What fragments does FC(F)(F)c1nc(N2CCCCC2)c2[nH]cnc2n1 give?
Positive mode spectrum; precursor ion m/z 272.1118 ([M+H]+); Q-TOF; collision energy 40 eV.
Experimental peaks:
**Major (>30%)** 84.081 [C5H10N+], 119.036 [C5H3N4+], 169.033 [C6H3F2N4+], 252.106 [C11H12F2N5+], 272.112 [C11H13F3N5+]
**Moderate (5-30%)** 157.032, 184.043 [C6H4F2N5+], 185.083 [C10H9N4+], 196.044 [C7H4F2N5+], 202.109 [C10H12N5+], 204.050 [C6H5F3N5+], 205.089, 212.094 [C11H10N5+], 216.050 [C7H5F3N5+], 232.100 [C11H11FN5+]
**Minor (<5%)** 134.078
